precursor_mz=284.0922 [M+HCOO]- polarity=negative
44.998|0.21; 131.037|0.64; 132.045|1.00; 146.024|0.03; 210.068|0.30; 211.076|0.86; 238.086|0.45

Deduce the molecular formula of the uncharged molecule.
C15H13NO2
What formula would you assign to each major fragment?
238.086 C15H12NO2-, 211.076 C14H11O2-, 132.045 C8H6NO-, 131.037 C8H5NO-
Compound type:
Phenylpropanoids and polyketides / Stilbenes
In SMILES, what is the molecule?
N#CC(Cc1ccc(O)cc1)c1ccc(O)cc1
Instrument:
Orbitrap ID-X
Which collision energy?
stepped or merged NCE 20/60
